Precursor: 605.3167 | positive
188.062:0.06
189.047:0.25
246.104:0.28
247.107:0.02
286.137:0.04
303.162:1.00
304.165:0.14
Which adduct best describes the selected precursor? [2M+H]+. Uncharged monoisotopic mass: 302.1543. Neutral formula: C16H19FN4O. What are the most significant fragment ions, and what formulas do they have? 246.104 C13H13FN3O+. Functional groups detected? amide, secondary amine, benzene ring, piperazine, pyrazole, aryl fluoride. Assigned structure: CC1CN(C(=O)c2ccn(-c3ccccc3F)n2)CC(C)N1. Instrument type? Bruker timsTOF Pro 2. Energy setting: stepped 20/40/60 eV. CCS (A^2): 244.4.
